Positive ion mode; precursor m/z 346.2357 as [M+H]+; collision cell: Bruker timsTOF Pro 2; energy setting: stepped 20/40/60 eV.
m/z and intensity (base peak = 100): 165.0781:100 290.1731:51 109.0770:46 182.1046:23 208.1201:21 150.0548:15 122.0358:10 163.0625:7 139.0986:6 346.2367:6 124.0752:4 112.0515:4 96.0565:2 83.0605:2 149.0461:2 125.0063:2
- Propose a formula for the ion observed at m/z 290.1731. C13H20N7O+
- From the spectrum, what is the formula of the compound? C17H27N7O
- Note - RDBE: 8
- Which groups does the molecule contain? aniline nitrogen, urea, pyrazole, pyrimidine
- Translate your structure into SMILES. Cc1nn(C(C)(C)C)cc1C(C)NC(=O)Nc1cnc(N(C)C)nc1
- Compound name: 3-[1-(1-tert-butyl-3-methyl-1H-pyrazol-4-yl)ethyl]-1-[2-(dimethylamino)pyrimidin-5-yl]urea
